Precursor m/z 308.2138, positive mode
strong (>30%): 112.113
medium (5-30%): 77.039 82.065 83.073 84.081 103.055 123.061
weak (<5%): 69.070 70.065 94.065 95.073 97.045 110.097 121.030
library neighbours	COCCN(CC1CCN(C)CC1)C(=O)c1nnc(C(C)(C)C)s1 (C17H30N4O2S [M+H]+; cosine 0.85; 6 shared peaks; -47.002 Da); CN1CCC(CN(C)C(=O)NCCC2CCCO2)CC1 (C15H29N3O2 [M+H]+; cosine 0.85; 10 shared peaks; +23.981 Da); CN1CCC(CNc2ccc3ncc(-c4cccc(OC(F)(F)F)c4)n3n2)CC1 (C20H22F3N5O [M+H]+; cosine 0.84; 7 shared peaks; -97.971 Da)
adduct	[M+H]+
neutral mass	307.2060
candidate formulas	C17H26FN3O (+1.7 ppm), C12H29N5O2S (+7.6 ppm), C14H30FN3OS (-9.2 ppm); 11 CHNOPSFCl formulas within 10 ppm
formula	C17H26FN3O
fragments	123.061 C8H8F+; 112.113 C7H14N+; 84.081 C5H10N+; 83.073 C5H9N+; 82.065 C5H8N+
smiles	Cc1ccc(CNC(=O)N(C)CC2CCN(C)CC2)cc1F
name	1-[(3-fluoro-4-methylphenyl)methyl]-3-methyl-3-[(1-methylpiperidin-4-yl)methyl]urea
instrument	Bruker timsTOF Pro 2
collision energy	60 eV
ccs	169.4
